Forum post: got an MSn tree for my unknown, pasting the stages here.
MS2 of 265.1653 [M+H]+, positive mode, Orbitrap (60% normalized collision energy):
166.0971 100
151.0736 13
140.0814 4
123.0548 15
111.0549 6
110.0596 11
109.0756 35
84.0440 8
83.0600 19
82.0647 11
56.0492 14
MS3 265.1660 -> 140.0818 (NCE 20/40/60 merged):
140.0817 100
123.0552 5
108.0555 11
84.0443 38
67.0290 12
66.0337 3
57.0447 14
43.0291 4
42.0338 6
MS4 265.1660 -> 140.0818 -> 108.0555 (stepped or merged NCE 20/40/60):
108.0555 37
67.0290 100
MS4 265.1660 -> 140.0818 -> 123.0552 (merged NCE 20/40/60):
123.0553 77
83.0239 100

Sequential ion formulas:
C13H21N4O2+ -(C7H11NO)-> C6H10N3O+ -(CH4O)-> C5H6N3+
C13H21N4O2+ -(C7H11NO)-> C6H10N3O+ -(H3N)-> C6H7N2O+
Formula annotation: C13H20N4O2. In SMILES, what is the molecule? CCCC1C(=O)NCCN1c1nc(C)cc(OC)n1.
